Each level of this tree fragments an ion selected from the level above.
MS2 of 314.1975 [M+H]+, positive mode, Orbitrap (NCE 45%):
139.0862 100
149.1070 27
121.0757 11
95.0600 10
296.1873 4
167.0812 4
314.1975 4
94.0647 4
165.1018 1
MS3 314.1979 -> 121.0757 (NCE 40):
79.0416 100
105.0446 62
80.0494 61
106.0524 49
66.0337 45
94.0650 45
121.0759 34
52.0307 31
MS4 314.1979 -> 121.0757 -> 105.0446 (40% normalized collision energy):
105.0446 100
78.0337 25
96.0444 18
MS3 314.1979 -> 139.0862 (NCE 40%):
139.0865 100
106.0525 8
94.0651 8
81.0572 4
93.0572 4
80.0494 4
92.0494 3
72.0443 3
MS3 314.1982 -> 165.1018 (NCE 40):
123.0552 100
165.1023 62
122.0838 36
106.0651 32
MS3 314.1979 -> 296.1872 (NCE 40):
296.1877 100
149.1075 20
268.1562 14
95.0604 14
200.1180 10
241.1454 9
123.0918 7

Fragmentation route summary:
C17H24N5O+ -(C10H15N3O)-> C7H9N2+ -(CH4)-> C6H5N2+
C17H24N5O+ -(H2O)-> C17H22N5+
Q: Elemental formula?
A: C17H23N5O
Q: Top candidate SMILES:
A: CN(C)c1ccnc(C(=O)N2CCCCC2c2ccnn2C)c1
